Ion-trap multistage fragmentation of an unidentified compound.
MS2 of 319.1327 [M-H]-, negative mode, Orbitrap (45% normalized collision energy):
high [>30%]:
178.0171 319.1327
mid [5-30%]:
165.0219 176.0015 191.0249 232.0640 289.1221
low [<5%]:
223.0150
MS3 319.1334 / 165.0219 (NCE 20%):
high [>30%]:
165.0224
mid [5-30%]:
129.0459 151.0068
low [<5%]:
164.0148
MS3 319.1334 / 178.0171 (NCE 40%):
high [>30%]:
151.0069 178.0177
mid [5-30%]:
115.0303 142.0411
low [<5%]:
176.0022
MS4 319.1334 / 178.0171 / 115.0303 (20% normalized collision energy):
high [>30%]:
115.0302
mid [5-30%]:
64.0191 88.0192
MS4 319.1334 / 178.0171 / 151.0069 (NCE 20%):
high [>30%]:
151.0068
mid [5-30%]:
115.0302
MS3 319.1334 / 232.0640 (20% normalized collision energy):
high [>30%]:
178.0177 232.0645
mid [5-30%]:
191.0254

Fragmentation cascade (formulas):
C16H20ClN4O-, minus C8H14N2O gives C8H6ClN2-
C16H20ClN4O-, minus C8H15NO gives C8H5ClN3-, minus CHN gives C7H4ClN2-
C16H20ClN4O-, minus C4H9NO gives C12H11ClN3-
1. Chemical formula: C16H21ClN4O
2. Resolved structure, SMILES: C1CN(CCCCNc2ncnc3cc(Cl)ccc23)CCO1
